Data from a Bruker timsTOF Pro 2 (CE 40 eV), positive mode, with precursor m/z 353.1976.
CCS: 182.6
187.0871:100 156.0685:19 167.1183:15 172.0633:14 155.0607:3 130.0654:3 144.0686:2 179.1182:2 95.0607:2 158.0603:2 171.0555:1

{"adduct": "[M+H]+", "formula": "C20H24N4O2", "fragments": "187.0871 C11H11N2O+, 172.0633 C10H8N2O+, 167.1183 C9H15N2O+, 156.0685 C10H8N2+, 155.0607 C10H7N2+", "groups": "methoxy; benzene ring; pyridine; pyrazole", "smiles": "COc1cccc2c(NCC3CCCOC3c3ccnn3C)nccc12"}
